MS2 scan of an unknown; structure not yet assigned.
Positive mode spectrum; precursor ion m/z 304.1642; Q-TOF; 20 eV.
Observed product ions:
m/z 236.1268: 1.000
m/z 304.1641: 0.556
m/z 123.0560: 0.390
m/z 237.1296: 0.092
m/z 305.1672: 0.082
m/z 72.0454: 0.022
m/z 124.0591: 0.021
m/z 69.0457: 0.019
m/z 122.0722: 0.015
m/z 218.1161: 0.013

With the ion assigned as [M+H]+, the free molecule has mass 304.1642 - 1.0073 = 303.1569.
Of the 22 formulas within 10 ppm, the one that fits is C14H20F3N3O (+3.6 ppm, RDBE 5).
What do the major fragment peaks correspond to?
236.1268 C11H17F3NO+, loss of C3H4N2
123.0560 C6H7N2O+, loss of C8H14F3N
Taken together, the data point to 3-(1H-pyrazol-1-yl)-N-[(1S,2S)-2-(2,2,2-trifluoroethyl)cyclohexyl]propanamide (C14H20F3N3O; O=C(CCn1cccn1)NC1CCCCC1CC(F)(F)F).
